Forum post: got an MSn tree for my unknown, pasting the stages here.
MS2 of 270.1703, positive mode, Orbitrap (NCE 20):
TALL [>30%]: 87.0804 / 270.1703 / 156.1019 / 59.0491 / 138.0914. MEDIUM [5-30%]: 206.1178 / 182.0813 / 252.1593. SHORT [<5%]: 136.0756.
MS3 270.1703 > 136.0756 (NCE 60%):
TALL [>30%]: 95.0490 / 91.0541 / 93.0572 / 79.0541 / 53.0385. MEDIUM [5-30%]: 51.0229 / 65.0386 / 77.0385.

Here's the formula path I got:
C14H24NO4+ -(C6H14O3)-> C8H10NO+
Selected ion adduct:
[M+H]+
Neutral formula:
C14H23NO4
Identify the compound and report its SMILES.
CCOC(CC)C(=O)N1CCC2(CC1)CC2C(=O)O
